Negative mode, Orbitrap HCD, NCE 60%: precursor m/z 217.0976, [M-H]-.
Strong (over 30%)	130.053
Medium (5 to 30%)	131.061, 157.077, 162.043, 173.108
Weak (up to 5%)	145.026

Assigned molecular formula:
C12H14N2O2
Title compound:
3-(1H-1,3-benzodiazol-2-yl)-2,2-dimethylpropanoic acid
Molecular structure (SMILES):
CC(C)(Cc1nc2ccccc2[nH]1)C(=O)O
